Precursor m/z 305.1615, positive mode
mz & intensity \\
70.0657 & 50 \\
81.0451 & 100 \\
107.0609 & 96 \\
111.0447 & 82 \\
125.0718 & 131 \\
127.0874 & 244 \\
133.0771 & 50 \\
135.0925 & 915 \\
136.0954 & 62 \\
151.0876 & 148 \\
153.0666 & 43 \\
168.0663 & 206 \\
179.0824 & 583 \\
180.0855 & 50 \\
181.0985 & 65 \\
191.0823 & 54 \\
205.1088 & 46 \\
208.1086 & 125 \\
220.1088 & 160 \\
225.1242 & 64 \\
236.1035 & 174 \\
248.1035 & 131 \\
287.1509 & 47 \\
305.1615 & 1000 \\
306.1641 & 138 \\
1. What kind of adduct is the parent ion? [M+H]+
2. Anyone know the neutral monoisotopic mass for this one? 304.1535
3. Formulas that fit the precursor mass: C15H20N4O3 (+2.2 ppm), C14H25ClN2O3 (-3.8 ppm), C9H22F2N4O5 (-5.3 ppm), C9H21N8O2P (+5.6 ppm), C12H24N4O3S (-8.8 ppm); 20 CHNOPSFCl formulas within 10 ppm
4. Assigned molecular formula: C15H20N4O3
5. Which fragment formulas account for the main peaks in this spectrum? 236.1035 C11H14N3O3+, 179.0824 C9H11N2O2+, 168.0663 C8H10NO3+, 135.0925 C8H11N2+, 127.0874 C6H11N2O+
6. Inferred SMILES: O=C(C1CCCOC1c1cn[nH]c1)N1CC(=O)N(C2CC2)C1
7. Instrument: Bruker timsTOF Pro 2
8. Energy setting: 20 eV
9. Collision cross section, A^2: 178.6
